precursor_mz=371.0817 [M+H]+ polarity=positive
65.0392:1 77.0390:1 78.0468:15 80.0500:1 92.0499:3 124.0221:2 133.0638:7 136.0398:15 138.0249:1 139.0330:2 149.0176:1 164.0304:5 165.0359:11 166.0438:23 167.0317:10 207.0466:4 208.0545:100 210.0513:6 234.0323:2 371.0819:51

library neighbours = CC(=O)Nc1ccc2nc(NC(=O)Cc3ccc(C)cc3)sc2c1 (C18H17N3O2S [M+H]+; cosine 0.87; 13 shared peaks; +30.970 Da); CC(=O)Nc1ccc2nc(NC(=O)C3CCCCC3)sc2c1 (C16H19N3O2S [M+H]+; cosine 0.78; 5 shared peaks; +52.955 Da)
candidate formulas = C17H14N4O4S (+2.3 ppm), C23H15O3P (-3.9 ppm), C12H15ClN8O2S (+4.6 ppm); 164 CHNOPSFCl formulas within 10 ppm
formula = C17H14N4O4S
fragments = 208.0545 C9H10N3OS+; 166.0438 C7H8N3S+; 136.0398 C7H6NO2+; 78.0468 C6H6+
rdbe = 13
groups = amide, nitro, benzene ring, thiazole
smiles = CC(=O)Nc1ccc2nc(NC(=O)Cc3ccccc3[N+](=O)[O-])sc2c1
instrument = Bruker timsTOF Pro 2
collision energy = stepped 20/40/60 eV
ccs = 189.0
